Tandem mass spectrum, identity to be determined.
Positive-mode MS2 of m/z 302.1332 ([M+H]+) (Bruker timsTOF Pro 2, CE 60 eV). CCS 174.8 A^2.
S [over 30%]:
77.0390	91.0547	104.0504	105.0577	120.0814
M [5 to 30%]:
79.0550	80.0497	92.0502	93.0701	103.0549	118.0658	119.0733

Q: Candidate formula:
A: C16H19N3OS
Q: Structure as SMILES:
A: CN(C)c1cccc(C(=O)NCc2csc(C3CC3)n2)c1
Q: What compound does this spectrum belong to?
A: N-[(2-cyclopropyl-1,3-thiazol-4-yl)methyl]-3-(dimethylamino)benzamide
